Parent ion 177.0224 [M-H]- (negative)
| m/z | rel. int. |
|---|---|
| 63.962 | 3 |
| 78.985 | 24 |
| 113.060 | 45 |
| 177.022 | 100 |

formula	C6H10O4S
precursor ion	C6H9O4S-
groups	carboxylic acid, sulfone
smiles	O=C(O)C1CCS(=O)(=O)CC1
instrument	Orbitrap ID-X
collision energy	NCE 20%
